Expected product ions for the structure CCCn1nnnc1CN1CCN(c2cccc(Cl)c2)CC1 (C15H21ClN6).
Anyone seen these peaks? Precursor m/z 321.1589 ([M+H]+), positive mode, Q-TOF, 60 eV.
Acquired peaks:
MZ, norm. int.
70.066, 3.4
111.001, 56.2
117.058, 2.9
125.017, 4.3
130.066, 13.1
131.061, 3.3
131.073, 7.4
138.011, 100.0
166.043, 32.5
179.038, 10.3
193.053, 6.5
194.061, 27.3
Collision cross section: 175.2
